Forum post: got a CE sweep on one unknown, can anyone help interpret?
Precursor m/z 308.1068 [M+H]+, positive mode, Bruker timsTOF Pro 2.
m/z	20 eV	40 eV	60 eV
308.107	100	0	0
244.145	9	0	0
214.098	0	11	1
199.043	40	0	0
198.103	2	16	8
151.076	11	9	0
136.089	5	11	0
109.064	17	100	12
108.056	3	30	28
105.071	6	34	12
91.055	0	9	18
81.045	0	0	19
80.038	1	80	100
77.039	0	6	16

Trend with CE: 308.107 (C14H18N3O3S+) dominant early, 80.038 (C4H4N2+) dominant late.
Q: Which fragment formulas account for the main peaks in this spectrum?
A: 199.043 C9H11O3S+, 108.056 C5H6N3+, 105.071 C8H9+, 91.055 C7H7+, 80.038 C4H4N2+, 77.039 C6H5+
Q: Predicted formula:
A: C14H17N3O3S
Q: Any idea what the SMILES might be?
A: COc1cc(C)cc(C)c1S(=O)(=O)N(C)c1cnccn1
Q: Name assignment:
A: 2-methoxy-N,4,6-trimethyl-N-(pyrazin-2-yl)benzene-1-sulfonamide
